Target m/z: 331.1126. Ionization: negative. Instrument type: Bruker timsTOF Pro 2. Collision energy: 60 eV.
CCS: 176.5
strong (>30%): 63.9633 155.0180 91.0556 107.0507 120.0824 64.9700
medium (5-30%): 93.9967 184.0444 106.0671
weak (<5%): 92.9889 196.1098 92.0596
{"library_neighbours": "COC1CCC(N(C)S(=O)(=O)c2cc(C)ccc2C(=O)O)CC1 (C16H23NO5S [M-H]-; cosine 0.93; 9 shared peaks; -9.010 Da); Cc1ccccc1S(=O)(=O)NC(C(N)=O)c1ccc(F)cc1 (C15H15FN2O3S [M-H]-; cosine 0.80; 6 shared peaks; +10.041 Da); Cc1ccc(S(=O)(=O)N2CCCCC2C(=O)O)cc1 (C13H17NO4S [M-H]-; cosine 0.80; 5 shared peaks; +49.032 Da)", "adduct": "[M-H]-", "candidate_formulas": "C13H23ClF2O5 (-1.0 ppm), C17H20N2O3S (+1.2 ppm), C10H21FN2O9 (-9.7 ppm); 72 CHNOPSFCl formulas within 10 ppm", "formula": "C17H20N2O3S", "rdbe": "9", "smiles": "c1c(C)cccc1S(=O)(=O)N(C)CC(=O)Nc1ccc(C)cc1", "name": "2-(N-methyl-3-methylbenzenesulfonamido)-N-(4-methylphenyl)acetamide"}
